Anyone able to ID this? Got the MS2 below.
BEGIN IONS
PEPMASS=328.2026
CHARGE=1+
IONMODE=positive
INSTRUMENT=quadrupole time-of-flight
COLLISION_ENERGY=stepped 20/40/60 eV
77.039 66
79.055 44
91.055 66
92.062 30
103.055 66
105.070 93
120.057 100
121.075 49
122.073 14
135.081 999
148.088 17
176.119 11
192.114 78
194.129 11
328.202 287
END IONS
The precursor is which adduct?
[M+H]+
Top-ranked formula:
C19H25N3O2
Resolved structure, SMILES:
OC1CCN(c2ncccc2NCc2ccc(C)c(OC)c2)CC1
